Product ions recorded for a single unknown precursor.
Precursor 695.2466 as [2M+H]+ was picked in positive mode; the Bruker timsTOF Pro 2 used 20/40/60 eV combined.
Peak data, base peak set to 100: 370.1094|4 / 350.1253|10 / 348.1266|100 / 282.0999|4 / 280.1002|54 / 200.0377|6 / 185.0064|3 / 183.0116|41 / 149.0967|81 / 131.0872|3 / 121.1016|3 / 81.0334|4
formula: C18H21NO4S
smiles: CC1CCN(C(=O)c2cccc(S(C)(=O)=O)c2)C(c2ccco2)C1
